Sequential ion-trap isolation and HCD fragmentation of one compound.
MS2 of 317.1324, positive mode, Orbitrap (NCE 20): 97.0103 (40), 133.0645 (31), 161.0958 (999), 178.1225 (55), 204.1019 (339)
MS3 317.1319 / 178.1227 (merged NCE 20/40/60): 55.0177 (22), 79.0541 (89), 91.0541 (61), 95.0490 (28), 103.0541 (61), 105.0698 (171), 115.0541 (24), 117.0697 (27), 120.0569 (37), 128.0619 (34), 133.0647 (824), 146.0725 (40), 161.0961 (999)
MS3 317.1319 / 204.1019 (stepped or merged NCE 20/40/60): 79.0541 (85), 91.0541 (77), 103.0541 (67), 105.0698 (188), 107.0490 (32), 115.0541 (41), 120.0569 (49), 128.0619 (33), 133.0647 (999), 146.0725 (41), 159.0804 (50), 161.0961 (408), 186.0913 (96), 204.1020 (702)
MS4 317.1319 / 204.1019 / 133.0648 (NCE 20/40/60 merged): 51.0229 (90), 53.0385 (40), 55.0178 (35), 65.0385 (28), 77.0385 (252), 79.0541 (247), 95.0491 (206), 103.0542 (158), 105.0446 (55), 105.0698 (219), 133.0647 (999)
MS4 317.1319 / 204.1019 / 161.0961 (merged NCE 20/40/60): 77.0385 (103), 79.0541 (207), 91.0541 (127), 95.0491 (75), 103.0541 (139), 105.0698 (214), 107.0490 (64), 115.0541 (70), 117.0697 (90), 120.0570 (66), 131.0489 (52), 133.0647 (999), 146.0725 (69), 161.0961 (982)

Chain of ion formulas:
C17H21N2O2S+, minus C6H5NOS gives C11H16NO+
C17H21N2O2S+, minus C5H7NS gives C12H14NO2+, minus C3H5NO gives C9H9O+
C17H21N2O2S+, minus C5H7NS gives C12H14NO2+, minus CHNO gives C11H13O+
Question: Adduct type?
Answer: [M+H]+
Question: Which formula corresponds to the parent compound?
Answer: C17H20N2O2S
Question: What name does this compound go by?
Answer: 1-(1-(2,3-dihydrobenzofuran-5-yl)propan-2-yl)-3-(thiophen-2-ylmethyl)urea
Question: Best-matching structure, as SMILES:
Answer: CC(Cc1ccc2c(c1)CCO2)NC(=O)NCc1cccs1
